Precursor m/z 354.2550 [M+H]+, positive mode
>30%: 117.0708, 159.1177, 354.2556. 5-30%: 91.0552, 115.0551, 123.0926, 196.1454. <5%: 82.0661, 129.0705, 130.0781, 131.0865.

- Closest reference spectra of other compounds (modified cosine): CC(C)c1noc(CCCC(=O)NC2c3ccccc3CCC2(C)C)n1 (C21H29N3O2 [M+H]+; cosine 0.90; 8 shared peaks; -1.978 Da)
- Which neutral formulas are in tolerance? C12H32FN9S (-2.3 ppm), C22H31N3O (+2.9 ppm), C17H37FNO3P (-5.1 ppm), C18H37ClFNO2 (-5.6 ppm), C16H36FN3O2S (-9.9 ppm); 18 CHNOPSFCl formulas within 10 ppm
- Which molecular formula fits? C22H31N3O
- Assign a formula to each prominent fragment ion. 159.1177 C12H15+; 123.0926 C7H11N2+; 117.0708 C9H9+; 115.0551 C9H7+; 91.0552 C7H7+
- rdbe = 9
- Which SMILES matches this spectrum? C1(NC(=O)C(C)Cc2c(C)nn(C)c2C)c2ccccc2CCC1(C)C
- Instrument: Bruker timsTOF Pro 2
- CE: 20/40/60 eV combined
- CCS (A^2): 183.0
